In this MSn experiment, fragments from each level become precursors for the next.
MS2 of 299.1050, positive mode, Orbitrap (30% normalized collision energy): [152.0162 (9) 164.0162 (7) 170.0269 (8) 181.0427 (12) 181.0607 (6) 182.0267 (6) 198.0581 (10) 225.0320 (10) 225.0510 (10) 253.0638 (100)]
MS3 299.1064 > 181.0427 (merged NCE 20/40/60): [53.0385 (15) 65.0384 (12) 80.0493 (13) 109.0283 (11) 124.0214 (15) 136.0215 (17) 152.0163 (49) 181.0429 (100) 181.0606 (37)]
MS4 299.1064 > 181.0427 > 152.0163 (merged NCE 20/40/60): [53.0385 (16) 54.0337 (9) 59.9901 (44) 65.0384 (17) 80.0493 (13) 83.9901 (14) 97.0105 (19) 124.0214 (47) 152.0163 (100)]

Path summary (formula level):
C13H19N2O4S+ -(C5H10O3)-> C8H9N2OS+ -(CH3N)-> C7H6NOS+
adduct: [M+H]+
formula: C13H18N2O4S
class: Thiophenes
smiles: CCOC(=O)c1c(N)sc2c1CCN(C(=O)OCC)C2
